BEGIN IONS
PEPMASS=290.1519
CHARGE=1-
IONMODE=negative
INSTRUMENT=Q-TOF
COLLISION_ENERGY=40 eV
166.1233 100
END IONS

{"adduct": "[M-H]-", "candidate_formulas": "C15H21N3O3 (+3.0 ppm), C14H26ClNO3 (-3.2 ppm), C13H23F2N3S (+3.8 ppm), C10H22ClN7O (+6.0 ppm); 15 CHNOPSFCl formulas within 10 ppm", "formula": "C15H21N3O3", "fragments": "166.1233 C10H16NO-", "rdbe": "7", "smiles": "O=C(O)Cn1ccc(NC(=O)C2CC2C2CCCCC2)n1"}
